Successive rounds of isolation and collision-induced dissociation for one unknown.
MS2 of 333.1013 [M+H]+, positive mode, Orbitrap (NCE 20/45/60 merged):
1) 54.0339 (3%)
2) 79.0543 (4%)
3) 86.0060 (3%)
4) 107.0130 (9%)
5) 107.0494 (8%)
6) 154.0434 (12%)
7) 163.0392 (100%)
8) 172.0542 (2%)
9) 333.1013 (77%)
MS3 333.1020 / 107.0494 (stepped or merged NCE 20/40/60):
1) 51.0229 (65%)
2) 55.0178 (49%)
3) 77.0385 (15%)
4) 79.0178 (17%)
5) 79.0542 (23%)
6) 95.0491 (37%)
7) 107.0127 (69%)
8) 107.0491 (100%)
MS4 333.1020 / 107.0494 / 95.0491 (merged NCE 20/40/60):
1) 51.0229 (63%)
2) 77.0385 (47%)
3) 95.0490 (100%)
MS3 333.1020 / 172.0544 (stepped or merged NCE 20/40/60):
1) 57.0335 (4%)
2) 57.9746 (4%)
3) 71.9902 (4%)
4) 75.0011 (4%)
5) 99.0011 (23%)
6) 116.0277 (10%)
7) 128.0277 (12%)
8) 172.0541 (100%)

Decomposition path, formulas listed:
C15H17N4O3S+, minus C8H10N4O2S gives C7H7O+, minus C gives C6H7O+
formula	C15H16N4O3S
smiles	Cc1nnc(N2CC(NC(=O)c3cccc4c3OCCO4)C2)s1
